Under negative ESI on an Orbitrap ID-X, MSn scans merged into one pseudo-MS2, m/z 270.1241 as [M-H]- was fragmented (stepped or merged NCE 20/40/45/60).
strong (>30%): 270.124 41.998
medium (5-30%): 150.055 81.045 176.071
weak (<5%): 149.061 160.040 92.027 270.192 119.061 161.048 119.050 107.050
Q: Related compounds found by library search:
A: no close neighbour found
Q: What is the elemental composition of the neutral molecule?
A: C15H17N3O2
Q: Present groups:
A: amide; methoxy; benzene ring; imidazole
Q: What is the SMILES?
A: COc1cccc(C(=O)NC2CCc3nc[nH]c3C2)c1
